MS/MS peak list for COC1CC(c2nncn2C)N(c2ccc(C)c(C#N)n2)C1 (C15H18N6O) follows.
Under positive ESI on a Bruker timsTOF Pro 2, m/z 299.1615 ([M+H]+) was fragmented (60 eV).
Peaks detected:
{"peakList": {"184.0877": [100, "C11H10N3+"],"142.0533": [56, "C9H6N2+"],"157.0767": [55, "C10H9N2+"],"169.0644": 24,"117.0472": [21, "C7H5N2+"],"156.0690": [21, "C10H8N2+"],"130.0658": 12,"90.0345": [11, "C6H4N+"]}}
CCS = 169.2
